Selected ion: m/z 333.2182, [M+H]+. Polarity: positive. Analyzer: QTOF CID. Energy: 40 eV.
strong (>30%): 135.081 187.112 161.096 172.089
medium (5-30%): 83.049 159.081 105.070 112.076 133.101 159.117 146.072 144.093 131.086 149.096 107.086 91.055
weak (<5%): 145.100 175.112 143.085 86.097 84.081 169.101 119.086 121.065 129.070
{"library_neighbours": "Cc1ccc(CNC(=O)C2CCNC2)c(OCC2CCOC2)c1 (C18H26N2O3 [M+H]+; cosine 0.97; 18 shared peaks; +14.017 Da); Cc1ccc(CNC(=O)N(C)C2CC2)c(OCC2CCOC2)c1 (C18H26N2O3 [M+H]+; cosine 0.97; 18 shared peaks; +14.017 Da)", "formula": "C19H28N2O3", "smiles": "Cc1ccc(CNC(=O)N(C)C2CCC2)c(OCC2CCOC2)c1", "name": "3-cyclobutyl-3-methyl-1-({4-methyl-2-[(oxolan-3-yl)methoxy]phenyl}methyl)urea"}
